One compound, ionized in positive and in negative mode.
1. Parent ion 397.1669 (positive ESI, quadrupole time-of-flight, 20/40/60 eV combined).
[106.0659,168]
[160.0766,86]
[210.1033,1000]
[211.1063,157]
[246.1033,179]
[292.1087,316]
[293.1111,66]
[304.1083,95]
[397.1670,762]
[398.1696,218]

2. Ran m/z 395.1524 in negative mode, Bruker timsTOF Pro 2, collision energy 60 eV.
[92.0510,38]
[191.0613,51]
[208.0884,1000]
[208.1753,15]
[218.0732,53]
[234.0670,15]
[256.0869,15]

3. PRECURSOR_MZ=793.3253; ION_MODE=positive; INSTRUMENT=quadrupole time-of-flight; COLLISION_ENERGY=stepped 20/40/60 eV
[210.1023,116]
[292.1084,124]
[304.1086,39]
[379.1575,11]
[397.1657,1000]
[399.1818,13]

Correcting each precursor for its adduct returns 396.1596 from 397.1669 as [M+H]+; 396.1597 from 395.1524 as [M-H]-; 396.1590 from 793.3253 as [2M+H]+.
{"formula": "C24H20N4O2", "fragments": "from the [2M+H]+ precursor, 397.1657 C24H21N4O2+, 304.1086 C18H14N3O2+, 292.1084 C17H14N3O2+, 210.1023 C13H12N3+", "smiles": "O=C(Nc1ccccc1-c1nc2ccccc2[nH]1)C1CC(=O)N(c2ccccc2)C1", "name": "N-[2-(1H-1,3-benzodiazol-2-yl)phenyl]-5-oxo-1-phenylpyrrolidine-3-carboxamide"}
